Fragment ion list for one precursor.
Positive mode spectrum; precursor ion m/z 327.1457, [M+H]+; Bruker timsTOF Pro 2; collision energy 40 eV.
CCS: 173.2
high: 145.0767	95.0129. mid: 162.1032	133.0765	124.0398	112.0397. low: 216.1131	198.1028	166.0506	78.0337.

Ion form [M+H]+; neutral M computed as 327.1457 - 1.0073 = 326.1384.
Searched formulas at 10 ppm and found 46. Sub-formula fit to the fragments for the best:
C10H18N10OS -0.5 ppm, 100%
C17H18N4O3 +1.6 ppm, 100%
C15H23N2O4P -3.4 ppm, 100%
Tied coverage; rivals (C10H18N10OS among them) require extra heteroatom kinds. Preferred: C17H18N4O3, +1.6 ppm, RDBE 11.
Fragments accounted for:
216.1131 C12H14N3O+, loss of C5H5NO2
198.1028 C12H12N3+, loss of C5H7NO3
162.1032 C9H12N3+, loss of C8H7NO3
145.0767 C9H9N2+, loss of C8H10N2O3
133.0765 C8H9N2+, loss of C9H10N2O3
124.0398 C6H6NO2+, loss of C11H13N3O
112.0397 C5H6NO2+, loss of C12H13N3O
95.0129 C5H3O2+, loss of C12H16N4O
In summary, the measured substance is n1c(CCNC(=O)CCNC(=O)c2ccco2)cn2ccccc12, of composition C17H18N4O3.
